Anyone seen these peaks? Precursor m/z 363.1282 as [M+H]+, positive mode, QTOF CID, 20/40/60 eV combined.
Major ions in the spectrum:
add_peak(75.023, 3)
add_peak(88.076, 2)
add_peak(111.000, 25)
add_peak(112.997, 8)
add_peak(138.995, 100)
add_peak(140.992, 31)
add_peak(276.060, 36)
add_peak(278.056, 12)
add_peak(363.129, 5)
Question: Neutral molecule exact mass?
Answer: 362.1197
Question: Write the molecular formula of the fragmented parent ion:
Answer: C19H21ClFN2O2+
Question: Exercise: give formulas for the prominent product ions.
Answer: 276.060 C15H12ClFNO+; 138.995 C7H4ClO+; 111.000 C6H4Cl+; 75.023 C6H3+
Question: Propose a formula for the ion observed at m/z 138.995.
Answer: C7H4ClO+
Question: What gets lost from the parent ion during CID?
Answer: C4H9NO (morpholine) to 276.060
Question: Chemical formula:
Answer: C19H20ClFN2O2
Question: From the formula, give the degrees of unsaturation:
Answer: 10
Question: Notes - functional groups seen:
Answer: amide, tertiary amine, benzene ring, morpholine, aryl fluoride, aryl chloride
Question: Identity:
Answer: 2-chloro-N-[2-(4-fluorophenyl)-2-(morpholin-4-yl)ethyl]benzamide
Question: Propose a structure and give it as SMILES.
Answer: O=C(NCC(c1ccc(F)cc1)N1CCOCC1)c1ccccc1Cl
